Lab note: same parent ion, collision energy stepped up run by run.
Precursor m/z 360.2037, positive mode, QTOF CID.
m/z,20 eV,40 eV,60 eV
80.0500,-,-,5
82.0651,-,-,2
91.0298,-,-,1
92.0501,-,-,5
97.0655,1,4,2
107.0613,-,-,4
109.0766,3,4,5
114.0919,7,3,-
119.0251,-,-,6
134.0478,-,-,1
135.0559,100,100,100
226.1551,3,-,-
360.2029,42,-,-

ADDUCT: [M+H]+
FRAGMENTS: 135.0559 C7H7N2O+
FORMULA: C18H25N5O3
SMILES: Cc1ccc(NC(=O)NC(c2nc(C(C)C)no2)C2CCOCC2)cn1
